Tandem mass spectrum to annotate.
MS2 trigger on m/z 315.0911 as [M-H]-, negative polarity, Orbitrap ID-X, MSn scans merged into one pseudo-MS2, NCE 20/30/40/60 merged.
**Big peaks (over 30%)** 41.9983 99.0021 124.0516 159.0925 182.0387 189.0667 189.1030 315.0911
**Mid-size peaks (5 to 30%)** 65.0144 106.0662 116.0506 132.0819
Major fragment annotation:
189.1030 C11H13N2O-; 189.0667 C10H9N2O2-; 182.0387 C7H8N3OS-; 159.0925 C10H11N2-; 124.0516 C5H6N3O-; 116.0506 C8H6N-; 99.0021 C3H3N2S-; 41.9983 CNO-
Annotation, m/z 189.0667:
C10H9N2O2-
Which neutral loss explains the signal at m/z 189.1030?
C4H2N2OS
Structurally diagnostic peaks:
41.9983 = cyanate
Give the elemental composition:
C15H16N4O2S
Rings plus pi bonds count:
10
Q: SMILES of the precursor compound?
Cc1ccccc1NC(=O)N1CCN(c2nccs2)C(=O)C1
